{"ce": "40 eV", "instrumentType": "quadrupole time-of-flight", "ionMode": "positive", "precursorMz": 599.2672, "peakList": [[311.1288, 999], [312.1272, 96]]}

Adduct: [2M+Na]+. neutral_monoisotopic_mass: 288.1386. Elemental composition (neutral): C15H17FN4O. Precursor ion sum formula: C30H34F2N8NaO2+.
